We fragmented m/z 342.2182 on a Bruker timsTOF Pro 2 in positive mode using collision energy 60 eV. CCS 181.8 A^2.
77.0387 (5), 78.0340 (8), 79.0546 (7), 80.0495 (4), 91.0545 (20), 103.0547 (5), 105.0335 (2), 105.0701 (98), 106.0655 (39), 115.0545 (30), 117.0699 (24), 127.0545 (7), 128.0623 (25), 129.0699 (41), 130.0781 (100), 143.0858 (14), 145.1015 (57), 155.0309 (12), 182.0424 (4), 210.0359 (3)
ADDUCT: [M+H]+
CANDIDATE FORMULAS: C15H30F3N3S (-1.0 ppm), C20H27N3O2 (+1.7 ppm), C18H32NO3P (-3.1 ppm); 28 CHNOPSFCl formulas within 10 ppm
FORMULA: C20H27N3O2
FRAGMENTS: 145.1015 C11H13+; 130.0781 C10H10+; 105.0701 C8H9+
GROUPS: amide; urea; benzene ring; piperidine
SMILES: Cc1cc(C)cc(C2(C(=O)N3CCCC(N4CCNC4=O)C3)CC2)c1
NAME: 1-{1-[1-(3,5-dimethylphenyl)cyclopropanecarbonyl]piperidin-3-yl}imidazolidin-2-one
